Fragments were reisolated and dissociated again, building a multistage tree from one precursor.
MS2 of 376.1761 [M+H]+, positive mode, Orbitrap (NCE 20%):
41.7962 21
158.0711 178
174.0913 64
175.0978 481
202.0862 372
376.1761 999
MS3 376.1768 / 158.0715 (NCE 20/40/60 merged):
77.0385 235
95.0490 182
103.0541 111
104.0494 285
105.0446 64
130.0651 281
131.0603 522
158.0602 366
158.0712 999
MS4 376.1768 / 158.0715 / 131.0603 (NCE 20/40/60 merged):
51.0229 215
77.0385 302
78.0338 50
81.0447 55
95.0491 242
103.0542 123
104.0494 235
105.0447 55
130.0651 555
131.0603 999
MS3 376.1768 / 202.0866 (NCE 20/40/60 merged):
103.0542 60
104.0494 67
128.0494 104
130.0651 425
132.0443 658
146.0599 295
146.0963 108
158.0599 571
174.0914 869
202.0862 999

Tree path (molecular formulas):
C21H22N5O2+, minus C12H14N2O2 gives C9H8N3+, minus CHN gives C8H7N2+
C21H22N5O2+, minus C9H10N4 gives C12H12NO2+
1. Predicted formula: C21H21N5O2
2. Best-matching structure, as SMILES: O=C(CCC1Cc2ccccc2NC1=O)NCc1ccc(-n2ccnc2)nc1
